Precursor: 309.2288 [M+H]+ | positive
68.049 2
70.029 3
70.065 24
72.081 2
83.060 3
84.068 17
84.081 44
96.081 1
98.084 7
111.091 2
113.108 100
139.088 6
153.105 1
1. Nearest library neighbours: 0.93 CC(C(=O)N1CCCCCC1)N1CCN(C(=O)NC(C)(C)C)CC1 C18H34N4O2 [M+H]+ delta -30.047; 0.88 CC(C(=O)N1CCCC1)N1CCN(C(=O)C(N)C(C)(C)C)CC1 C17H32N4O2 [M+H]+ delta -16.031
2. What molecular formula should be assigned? C16H28N4O2
3. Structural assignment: C=CCNC(=O)N1CCN(C(C)C(=O)NC2CCCC2)CC1
4. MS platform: Bruker timsTOF Pro 2
5. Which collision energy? 60 eV
6. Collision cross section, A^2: 184.0
